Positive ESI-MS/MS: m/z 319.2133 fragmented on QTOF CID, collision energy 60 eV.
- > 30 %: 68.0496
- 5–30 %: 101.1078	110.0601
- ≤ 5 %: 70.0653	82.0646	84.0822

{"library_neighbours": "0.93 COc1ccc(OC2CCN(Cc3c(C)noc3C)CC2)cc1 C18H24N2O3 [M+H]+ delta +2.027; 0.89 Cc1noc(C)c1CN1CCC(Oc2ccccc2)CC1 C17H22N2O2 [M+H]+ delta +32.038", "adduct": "[M+H]+", "formula": "C17H26N4O2", "fragments": "110.0601 C6H8NO+, 101.1078 C5H13N2+, 68.0496 C4H6N+", "smiles": "Cc1noc(C)c1CN1CCN(Cc2c(C)noc2C)C(C)C1"}
